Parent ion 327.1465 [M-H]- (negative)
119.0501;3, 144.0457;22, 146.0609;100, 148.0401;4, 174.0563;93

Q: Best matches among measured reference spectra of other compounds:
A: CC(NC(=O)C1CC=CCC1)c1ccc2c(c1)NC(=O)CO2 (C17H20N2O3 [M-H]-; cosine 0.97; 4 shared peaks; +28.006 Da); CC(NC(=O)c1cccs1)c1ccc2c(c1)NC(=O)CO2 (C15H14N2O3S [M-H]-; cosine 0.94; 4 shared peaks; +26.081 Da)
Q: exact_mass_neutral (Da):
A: 328.1535
Q: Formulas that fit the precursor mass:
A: C17H20N4O3 (+0.7 ppm), C10H20N10OS (-1.4 ppm), C11H26Cl2N6O (-2.3 ppm), C12H26F2N4S2 (-8.9 ppm); 45 CHNOPSFCl formulas within 10 ppm
Q: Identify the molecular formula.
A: C17H20N4O3
Q: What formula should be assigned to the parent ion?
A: C17H19N4O3-
Q: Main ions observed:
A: 174.0563 C10H8NO2-; 148.0401 C8H6NO2-; 146.0609 C9H8NO-; 144.0457 C9H6NO-; 119.0501 C8H7O-
Q: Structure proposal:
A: c1cc2c(cc1C(C)NC(=O)Cn1nc(C)cc1C)NC(=O)CO2
Q: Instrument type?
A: Bruker timsTOF Pro 2
Q: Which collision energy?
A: 40 eV
Q: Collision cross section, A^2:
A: 178.9
